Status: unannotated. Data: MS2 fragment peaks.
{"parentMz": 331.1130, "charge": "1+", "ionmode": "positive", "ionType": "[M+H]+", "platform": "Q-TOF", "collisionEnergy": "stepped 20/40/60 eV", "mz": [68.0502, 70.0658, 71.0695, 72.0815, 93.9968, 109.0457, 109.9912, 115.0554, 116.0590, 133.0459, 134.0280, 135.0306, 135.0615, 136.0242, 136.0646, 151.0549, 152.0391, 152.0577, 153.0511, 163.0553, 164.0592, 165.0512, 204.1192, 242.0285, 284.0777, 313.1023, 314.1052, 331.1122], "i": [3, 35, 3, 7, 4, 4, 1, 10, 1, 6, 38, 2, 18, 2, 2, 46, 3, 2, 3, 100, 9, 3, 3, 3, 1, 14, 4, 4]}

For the [M+H]+ case the neutral comes to 331.1130 - 1.0073 = 330.1057 Da.
Formula: C14H19FN2O4S, +2.3 ppm, RDBE 6 (one of 74 candidates at 10 ppm).
How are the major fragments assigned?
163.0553 C10H8FO+, loss of C4H12N2O3S
151.0549 C9H8FO+, loss of C5H12N2O3S
135.0615 C9H8F+, loss of C5H12N2O4S
134.0280 C4H8NO2S+, loss of C10H12FNO2
70.0658 C4H8N+, loss of C10H12FNO4S; pyrrolinium (proline/pyrrolidine immonium)
Candidate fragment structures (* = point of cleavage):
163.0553 *CC(Cc1cccc(F)c1)C(*)=O
151.0549 *C(=O)C(*)Cc1cccc(F)c1
135.0615 *CC(*)Cc1cccc(F)c1
134.0280 *S(=O)(=O)N1CCCC1
The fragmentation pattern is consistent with C(NS(=O)(=O)N1CCCC1)C(Cc1cccc(F)c1)C(=O)O, formula C14H19FN2O4S.
